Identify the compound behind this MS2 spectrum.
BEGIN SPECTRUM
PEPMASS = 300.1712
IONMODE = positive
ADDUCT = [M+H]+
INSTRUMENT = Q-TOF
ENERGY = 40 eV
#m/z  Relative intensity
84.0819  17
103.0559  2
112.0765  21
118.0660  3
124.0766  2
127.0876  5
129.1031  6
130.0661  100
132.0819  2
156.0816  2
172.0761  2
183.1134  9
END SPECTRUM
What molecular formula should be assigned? C17H21N3O2. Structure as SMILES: NC(=O)C1CCCN(C(=O)CCn2ccc3ccccc32)C1.
